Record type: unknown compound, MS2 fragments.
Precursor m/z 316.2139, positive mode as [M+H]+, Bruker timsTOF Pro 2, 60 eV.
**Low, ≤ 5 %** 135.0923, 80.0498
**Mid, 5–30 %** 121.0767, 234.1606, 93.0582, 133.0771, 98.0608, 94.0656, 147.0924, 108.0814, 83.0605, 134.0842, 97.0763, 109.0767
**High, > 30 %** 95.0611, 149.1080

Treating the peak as [M+H]+ leaves a neutral of 316.2139 - 1.0073 = 315.2066 Da.
Within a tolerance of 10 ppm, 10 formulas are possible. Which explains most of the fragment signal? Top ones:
C14H26FN5O2 -1.4 ppm, 89%
C17H25N5O +2.3 ppm, 100%
C15H30N3O2P -3.0 ppm, 89%
C14H29N5OS -8.4 ppm, 89%
C17H25N5O was retained as the molecular formula: +2.3 ppm, RDBE 8, best fragment agreement.
Can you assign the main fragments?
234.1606 C13H20N3O+, loss of C4H6N2
149.1080 C9H13N2+, loss of C8H13N3O
133.0771 C8H9N2+, loss of C9H17N3O
121.0767 C7H9N2+, loss of C10H17N3O
98.0608 C5H8NO+, loss of C12H18N4
95.0611 C5H7N2+, loss of C12H19N3O
93.0582 C6H7N+, loss of C11H19N4O
Substructure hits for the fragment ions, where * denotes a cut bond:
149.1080 *CCCC(C*)c1cc(C)[nH]n1
121.0767 *CCCn1ccnc1C
95.0611 *Cn1ccnc1C
What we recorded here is 4-(2-methyl-1H-imidazol-1-yl)-1-[3-(5-methyl-1H-pyrazol-3-yl)piperidin-1-yl]butan-1-one, with formula C17H25N5O and SMILES Cc1cc(C2CCCN(C(=O)CCCn3ccnc3C)C2)n[nH]1.
